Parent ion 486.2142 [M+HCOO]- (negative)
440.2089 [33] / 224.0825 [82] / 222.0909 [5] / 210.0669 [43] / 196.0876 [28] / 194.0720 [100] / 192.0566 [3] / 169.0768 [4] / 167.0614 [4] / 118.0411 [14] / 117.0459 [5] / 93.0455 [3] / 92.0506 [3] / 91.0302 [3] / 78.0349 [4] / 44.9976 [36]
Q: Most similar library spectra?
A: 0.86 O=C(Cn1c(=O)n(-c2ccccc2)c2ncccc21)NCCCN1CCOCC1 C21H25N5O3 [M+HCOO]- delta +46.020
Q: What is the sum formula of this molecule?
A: C26H27N5O2
Q: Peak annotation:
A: 440.2089 C26H26N5O2-; 224.0825 C13H10N3O-; 222.0909 C13H10N4-; 210.0669 C12H8N3O-; 196.0876 C12H10N3-; 194.0720 C12H8N3-; 169.0768 C11H9N2-; 118.0411 C6H4N3-
Q: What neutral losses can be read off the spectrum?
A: CH2O2 (formic acid from the adduct) to 440.2089
Q: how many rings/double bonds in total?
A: 16
Q: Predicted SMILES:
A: C1CN(Cc2ccccc2)CCC1NC(=O)Cn1c(=O)n(-c2ccccc2)c2ncccc21
Q: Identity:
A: N-(1-BENZYLPIPERIDIN-4-YL)-2-{2-OXO-3-PHENYL-1H,2H,3H-IMIDAZO[4,5-B]PYRIDIN-1-YL}ACETAMIDE
Q: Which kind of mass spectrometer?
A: Orbitrap ID-X, MSn scans merged into one pseudo-MS2
Q: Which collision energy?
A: merged NCE 15/20/40/60
